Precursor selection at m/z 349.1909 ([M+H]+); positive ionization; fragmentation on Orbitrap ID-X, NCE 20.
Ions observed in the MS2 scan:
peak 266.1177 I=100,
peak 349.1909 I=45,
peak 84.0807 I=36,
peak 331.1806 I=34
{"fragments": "331.1806 C22H23N2O+; 266.1177 C17H16NO2+; 84.0807 C5H10N+", "formula": "C22H24N2O2", "rdbe": "12", "groups": "alcohol; methoxy; secondary amine; benzene ring; pyridine; piperidine", "smiles": "COc1ccc(-c2cc(C(O)C3CCCCN3)c3ccccc3n2)cc1"}
